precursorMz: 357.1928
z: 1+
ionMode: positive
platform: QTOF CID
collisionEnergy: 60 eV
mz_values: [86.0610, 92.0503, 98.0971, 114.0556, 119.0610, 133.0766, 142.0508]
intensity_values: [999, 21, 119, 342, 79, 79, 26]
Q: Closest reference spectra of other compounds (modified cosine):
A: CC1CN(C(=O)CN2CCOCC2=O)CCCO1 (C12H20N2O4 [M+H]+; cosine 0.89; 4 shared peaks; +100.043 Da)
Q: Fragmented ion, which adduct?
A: [M+H]+
Q: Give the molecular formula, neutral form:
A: C19H24N4O3
Q: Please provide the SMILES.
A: O=C1COCCN1CC(=O)N1CCCC(Cn2cnc3ccccc32)C1
Q: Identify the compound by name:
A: 4-(2-{3-[(1H-1,3-benzodiazol-1-yl)methyl]piperidin-1-yl}-2-oxoethyl)morpholin-3-one
